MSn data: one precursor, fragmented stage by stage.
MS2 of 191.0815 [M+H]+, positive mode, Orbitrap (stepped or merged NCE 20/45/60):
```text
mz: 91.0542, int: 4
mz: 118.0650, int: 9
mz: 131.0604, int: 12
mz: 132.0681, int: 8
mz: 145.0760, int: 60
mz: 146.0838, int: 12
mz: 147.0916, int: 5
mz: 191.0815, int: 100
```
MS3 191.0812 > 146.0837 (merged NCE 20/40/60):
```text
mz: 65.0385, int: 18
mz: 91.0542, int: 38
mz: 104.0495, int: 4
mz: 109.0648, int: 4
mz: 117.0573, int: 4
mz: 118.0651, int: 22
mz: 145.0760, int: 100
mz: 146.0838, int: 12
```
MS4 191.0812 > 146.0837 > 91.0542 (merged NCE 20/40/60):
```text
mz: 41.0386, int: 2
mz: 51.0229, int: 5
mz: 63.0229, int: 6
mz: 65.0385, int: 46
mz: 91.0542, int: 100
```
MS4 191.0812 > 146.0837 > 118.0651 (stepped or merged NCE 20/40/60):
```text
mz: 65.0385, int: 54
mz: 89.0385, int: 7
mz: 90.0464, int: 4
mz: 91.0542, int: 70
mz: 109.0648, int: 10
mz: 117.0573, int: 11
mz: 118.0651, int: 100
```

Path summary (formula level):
C10H11N2O2+ -(CHO2)-> C9H10N2+ -(CH2N)-> C8H8N+
{"formula": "C10H10N2O2", "smiles": "Cc1ccc2ncn(CC(=O)O)c2c1"}
